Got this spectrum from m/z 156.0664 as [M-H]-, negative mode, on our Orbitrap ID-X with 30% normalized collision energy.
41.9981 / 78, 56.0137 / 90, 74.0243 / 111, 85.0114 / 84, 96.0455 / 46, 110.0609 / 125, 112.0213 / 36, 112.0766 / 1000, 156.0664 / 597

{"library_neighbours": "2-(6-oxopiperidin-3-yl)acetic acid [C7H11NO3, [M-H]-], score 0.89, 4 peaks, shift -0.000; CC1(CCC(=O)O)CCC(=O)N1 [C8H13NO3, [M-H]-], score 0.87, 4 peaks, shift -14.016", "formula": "C7H11NO3", "precursor_ion": "C7H10NO3-", "fragments": "112.0766 C6H10NO-, 110.0609 C6H8NO-, 74.0243 C2H4NO2-", "rdbe": "3", "smiles": "CC1CC1C(=O)NCC(=O)O"}
